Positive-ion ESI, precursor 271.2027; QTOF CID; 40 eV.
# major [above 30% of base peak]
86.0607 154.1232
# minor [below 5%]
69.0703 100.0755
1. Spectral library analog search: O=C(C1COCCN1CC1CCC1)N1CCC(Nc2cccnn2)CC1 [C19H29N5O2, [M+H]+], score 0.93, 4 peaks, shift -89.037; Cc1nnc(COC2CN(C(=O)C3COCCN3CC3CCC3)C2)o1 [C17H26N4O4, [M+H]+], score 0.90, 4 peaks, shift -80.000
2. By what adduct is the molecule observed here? [M+H]+
3. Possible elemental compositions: C14H26N2O3 (+4.0 ppm), C12H23FN6 (-5.2 ppm), C14H26F4 (-6.1 ppm), C9H24F2N6O (-9.4 ppm), C7H23FN8O2 (+9.7 ppm)
4. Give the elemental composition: C14H26N2O3
5. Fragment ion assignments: 154.1232 C9H16NO+; 100.0755 C5H10NO+; 86.0607 C4H8NO+
6. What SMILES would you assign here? CC(C)(O)CNC(=O)C1COCCN1CC1CCC1
